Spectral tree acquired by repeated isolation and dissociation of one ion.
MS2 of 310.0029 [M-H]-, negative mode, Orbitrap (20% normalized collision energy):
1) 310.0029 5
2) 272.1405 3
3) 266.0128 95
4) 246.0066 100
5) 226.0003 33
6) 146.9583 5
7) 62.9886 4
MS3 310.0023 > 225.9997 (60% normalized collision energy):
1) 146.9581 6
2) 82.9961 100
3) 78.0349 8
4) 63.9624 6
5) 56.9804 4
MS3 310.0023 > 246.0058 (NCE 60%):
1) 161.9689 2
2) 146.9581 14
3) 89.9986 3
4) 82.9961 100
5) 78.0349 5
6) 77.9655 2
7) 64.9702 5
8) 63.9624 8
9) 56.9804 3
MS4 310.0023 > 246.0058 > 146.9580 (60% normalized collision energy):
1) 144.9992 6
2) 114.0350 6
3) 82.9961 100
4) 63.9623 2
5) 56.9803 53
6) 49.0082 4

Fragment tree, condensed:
C10H10F2NO4S2- -(CH2F2O2)-> C9H8NO2S2-
C10H10F2NO4S2- -(CHFO2)-> C9H9FNO2S2- -(C5H6FN)-> C4H3O2S2-
FORMULA: C10H11F2NO4S2
SMILES: O=C(O)C1CN(S(=O)(=O)c2ccsc2)CCC1(F)F
